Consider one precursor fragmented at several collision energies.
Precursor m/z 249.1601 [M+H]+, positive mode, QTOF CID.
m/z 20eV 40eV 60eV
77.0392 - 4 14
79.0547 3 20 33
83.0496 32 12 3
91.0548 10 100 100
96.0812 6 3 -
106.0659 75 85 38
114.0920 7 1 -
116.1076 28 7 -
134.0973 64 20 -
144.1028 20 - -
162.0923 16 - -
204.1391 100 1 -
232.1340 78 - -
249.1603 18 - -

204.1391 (C13H18NO+) rules the low-energy spectrum, and 91.0548 (C7H7+) rules the high-energy one.
What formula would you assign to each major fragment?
232.1340 C14H18NO2+, 204.1391 C13H18NO+, 162.0923 C10H12NO+, 144.1028 C7H14NO2+, 134.0973 C9H12N+, 116.1076 C6H14NO+, 106.0659 C7H8N+, 91.0548 C7H7+
Anyone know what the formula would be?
C14H20N2O2
Translate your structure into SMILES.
CN(CC1CCOC1)C(=O)C(N)c1ccccc1
